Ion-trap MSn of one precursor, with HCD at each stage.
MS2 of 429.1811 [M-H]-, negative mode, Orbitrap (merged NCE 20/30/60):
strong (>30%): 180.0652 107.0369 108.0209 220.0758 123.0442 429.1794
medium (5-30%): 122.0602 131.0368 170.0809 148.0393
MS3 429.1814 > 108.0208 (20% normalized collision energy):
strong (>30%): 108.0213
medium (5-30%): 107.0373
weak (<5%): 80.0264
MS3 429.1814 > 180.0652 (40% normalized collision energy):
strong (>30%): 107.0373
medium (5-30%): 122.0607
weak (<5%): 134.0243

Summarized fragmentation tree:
C26H25N2O4- -(C20H21N2O2)-> C6H4O2-
C26H25N2O4- -(C17H15NO)-> C9H10NO3-
What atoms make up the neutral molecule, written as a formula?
C26H26N2O4
Structure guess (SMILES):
COc1ccc(C(CNC(=O)COc2ccccc2OC)c2c[nH]c3ccccc23)cc1
